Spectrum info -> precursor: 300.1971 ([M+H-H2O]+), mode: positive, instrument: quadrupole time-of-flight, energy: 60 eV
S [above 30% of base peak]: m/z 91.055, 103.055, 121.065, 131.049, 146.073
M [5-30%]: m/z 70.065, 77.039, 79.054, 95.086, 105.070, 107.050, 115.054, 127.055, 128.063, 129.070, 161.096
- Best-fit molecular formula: C19H27NO3
- Anyone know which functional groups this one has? amide; alcohol; methoxy; benzene ring; pyrrolidine
- Canonical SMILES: COc1ccccc1C1CCCN1C(=O)CC1(O)CCCCC1
